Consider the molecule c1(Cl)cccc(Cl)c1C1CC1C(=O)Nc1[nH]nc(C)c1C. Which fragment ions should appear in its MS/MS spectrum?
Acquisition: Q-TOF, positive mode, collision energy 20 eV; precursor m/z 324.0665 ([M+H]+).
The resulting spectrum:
strong (>30%): 112.087 [C5H10N3+]
medium (5-30%): 178.018 212.987 [C10H7Cl2O+]
weak (<5%): 324.067 [C15H16Cl2N3O+]
